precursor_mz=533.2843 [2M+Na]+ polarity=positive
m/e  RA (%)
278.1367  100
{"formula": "C13H21NO4", "fragments": "278.1367 C13H21NNaO4+", "smiles": "CC1(C(=O)O)CCN(C(=O)CC2CCCCO2)C1", "name": "3-methyl-1-[2-(oxan-2-yl)acetyl]pyrrolidine-3-carboxylic acid", "instrument": "Bruker timsTOF Pro 2", "collision_energy": "60 eV", "ccs": "218.4"}
